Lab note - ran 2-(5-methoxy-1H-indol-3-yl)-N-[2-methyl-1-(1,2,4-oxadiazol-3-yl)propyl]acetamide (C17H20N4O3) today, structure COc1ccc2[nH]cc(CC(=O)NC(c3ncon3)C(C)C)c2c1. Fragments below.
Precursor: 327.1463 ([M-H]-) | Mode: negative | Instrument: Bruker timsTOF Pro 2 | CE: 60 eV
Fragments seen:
-----
- '69.0098' '36' = C2HN2O-
- '144.0450' '100' = C9H6NO-
- '172.0392' '9' = C10H6NO2-
-----
CCS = 176.0
